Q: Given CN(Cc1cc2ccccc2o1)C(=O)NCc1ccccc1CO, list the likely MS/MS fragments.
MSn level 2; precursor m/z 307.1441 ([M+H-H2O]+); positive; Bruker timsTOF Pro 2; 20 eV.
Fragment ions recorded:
```
131.050=100.0%
307.146=20.1%
209.098=10.8%
118.066=5.1%
233.094=5.0%
250.124=4.2%
146.059=3.4%
199.043=3.4%
201.105=3.2%
213.104=2.8%
155.086=2.6%
```
CCS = 174.4
